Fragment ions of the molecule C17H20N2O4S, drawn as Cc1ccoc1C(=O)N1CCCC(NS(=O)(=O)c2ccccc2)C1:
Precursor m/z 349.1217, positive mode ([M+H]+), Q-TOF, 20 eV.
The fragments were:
109.029[38]; 125.071[5]; 138.056[2]; 141.001[8]; 170.028[2];
192.103[69]; 224.075[14]; 267.080[80]; 269.078[6]; 349.122[100]
